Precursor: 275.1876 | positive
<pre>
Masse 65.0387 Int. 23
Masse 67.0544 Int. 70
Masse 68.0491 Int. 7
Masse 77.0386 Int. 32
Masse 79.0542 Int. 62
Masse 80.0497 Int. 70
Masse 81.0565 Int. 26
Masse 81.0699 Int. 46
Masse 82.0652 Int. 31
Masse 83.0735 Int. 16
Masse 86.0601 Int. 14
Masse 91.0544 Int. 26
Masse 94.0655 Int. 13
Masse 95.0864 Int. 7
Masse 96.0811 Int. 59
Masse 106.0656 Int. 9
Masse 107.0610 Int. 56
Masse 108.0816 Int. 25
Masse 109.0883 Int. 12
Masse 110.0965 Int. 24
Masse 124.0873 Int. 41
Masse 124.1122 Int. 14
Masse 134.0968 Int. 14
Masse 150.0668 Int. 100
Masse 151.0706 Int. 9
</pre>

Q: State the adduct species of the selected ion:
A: [M+H]+
Q: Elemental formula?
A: C15H22N4O
Q: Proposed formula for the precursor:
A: C15H23N4O+
Q: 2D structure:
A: C1CCN(C(=O)Nc2cc(C)c(C)nn2)C1C1CCC1
Q: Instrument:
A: Bruker timsTOF Pro 2
Q: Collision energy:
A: 60 eV
Q: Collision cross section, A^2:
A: 168.0
